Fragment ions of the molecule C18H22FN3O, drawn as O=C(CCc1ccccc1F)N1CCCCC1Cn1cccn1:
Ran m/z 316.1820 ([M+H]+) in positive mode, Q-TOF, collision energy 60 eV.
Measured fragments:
tall | 109.0451 98.0968 82.0654 103.0546 123.0608 97.0889
medium | 96.0810 77.0389 138.0921 70.0654 248.1449
CCS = 167.8
